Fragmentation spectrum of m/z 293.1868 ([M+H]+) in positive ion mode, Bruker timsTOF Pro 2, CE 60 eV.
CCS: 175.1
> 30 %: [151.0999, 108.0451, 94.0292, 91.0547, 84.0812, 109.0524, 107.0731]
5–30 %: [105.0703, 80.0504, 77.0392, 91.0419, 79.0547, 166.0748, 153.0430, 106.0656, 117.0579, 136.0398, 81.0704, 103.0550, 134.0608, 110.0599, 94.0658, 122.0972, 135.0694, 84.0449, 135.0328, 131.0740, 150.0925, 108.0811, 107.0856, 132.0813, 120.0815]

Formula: C16H24N2O3
Fragments: 151.0999 C9H13NO+; 109.0524 C6H7NO+; 108.0451 C6H6NO+; 94.0292 C5H4NO+; 84.0812 C5H10N+
Smiles: CC(C)Cc1cc(C(=O)N(C)CC2CCCO2)cc(O)n1
